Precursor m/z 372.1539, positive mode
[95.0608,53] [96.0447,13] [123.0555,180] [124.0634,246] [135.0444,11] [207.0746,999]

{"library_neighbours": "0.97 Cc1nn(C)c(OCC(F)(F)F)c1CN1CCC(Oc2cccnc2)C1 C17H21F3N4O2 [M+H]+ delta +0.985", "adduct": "[M+H]+", "formula": "C17H20F3N3O3", "precursor_ion": "C17H21F3N3O3+", "smiles": "Cc1nn(C)c(OCC(F)(F)F)c1CN(C)Cc1ccc2c(c1)OCO2", "instrument": "Bruker timsTOF Pro 2", "collision_energy": "20/40/60 eV combined", "ccs": "180.3"}
